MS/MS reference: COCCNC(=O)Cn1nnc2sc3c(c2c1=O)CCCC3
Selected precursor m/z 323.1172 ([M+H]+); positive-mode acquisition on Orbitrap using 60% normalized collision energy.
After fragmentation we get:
**Intense (over 30%)** 192.0476	181.0316	58.0411	56.0492 [C3H6N+]
**Moderate (5 to 30%)** 191.0636	164.0526	164.0162	163.0324	122.0055	91.0538	85.0518	45.0333 [C2H5O+]
